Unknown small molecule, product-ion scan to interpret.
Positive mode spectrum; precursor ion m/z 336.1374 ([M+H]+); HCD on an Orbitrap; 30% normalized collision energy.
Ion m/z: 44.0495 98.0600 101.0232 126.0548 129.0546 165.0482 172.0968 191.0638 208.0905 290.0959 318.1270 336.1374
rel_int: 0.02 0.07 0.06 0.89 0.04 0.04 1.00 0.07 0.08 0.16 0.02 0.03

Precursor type [M+H]+; M(neutral) = 336.1374 - 1.0073 = 335.1301 Da.
Within 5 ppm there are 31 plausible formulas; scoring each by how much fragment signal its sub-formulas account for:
C15H23ClFNO4 +0.5 ppm, 95%
C16H21N3O3S -0.7 ppm, 100%
C13H19F2N3O5 +2.5 ppm, 95%
C18H22ClNO3 +3.9 ppm, 85%
C13H22FN3O4S -4.1 ppm, 90%
Unlike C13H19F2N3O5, C16H21N3O3S can explain m/z 165.0482, namely as C8H9N2S+.
C16H21N3O3S (-0.7 ppm, RDBE 8) gives the best fit to the product ions.
Going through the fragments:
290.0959 C14H16N3O2S+, loss of ethanol (C2H6O)
208.0905 C10H14N3S+, loss of C6H8O3
191.0638 C10H11N2S+, loss of C6H11NO3
172.0968 C8H14NO3+, loss of C8H8N2S
126.0548 C6H8NO2+, loss of C10H14N2OS
101.0232 C4H5O3+, loss of C12H17N3S
98.0600 C5H8NO+, loss of C11H14N2O2S
Likely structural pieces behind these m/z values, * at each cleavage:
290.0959 *C(=O)CCC(=O)NCCn1nc(-c2cccs2)cc1C
208.0905 *NCCn1nc(-c2cccs2)cc1C
191.0638 *CCn1nc(-c2cccs2)cc1C
172.0968 *CCNC(=O)CCC(=O)OCC
So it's CCOC(=O)CCC(=O)NCCn1nc(-c2cccs2)cc1C, which fits C16H21N3O3S.
